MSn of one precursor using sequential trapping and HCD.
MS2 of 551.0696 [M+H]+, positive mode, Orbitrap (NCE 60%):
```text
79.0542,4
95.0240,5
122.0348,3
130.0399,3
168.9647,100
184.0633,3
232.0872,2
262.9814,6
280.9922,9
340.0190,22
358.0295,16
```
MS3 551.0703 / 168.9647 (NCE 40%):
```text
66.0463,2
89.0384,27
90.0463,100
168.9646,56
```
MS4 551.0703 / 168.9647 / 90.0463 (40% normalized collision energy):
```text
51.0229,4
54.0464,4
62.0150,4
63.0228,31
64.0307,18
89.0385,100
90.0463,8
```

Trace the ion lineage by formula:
C21H24BrN6O5S+, minus C14H18N6O5S gives C7H6Br+, minus Br gives C7H6+
Write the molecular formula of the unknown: C21H23BrN6O5S
SMILES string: NS(=O)(=O)OCC1CC(Nc2ncncc2C(=O)c2ccn(Cc3cccc(Br)c3)n2)CC1O
